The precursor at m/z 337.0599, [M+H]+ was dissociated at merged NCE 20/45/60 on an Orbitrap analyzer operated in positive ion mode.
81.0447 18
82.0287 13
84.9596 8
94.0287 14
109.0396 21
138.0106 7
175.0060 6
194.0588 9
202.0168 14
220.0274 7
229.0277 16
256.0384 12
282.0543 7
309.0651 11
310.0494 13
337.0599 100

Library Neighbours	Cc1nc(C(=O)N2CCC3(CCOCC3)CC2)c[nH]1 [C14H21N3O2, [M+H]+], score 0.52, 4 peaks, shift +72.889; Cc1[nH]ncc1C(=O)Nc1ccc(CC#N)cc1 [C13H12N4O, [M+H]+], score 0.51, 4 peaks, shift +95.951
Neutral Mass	336.0526
Candidate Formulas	C16H9ClN6O (0.0 ppm), C12H18FN2O2PS2 (-1.5 ppm), C14H14ClN4O2P (-5.0 ppm); 58 CHNOPSFCl formulas within 5 ppm
Formula	C16H9ClN6O
Fragments	309.0651 C15H10ClN6+
Neutral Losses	CO (carbon monoxide) to 309.0651
Groups	benzene ring, furan, pyrazole, pyrimidine, aryl chloride
Smiles	c1ccc(-n2ncc3c2ncn2nc(-c4ccco4)nc32)c(Cl)c1
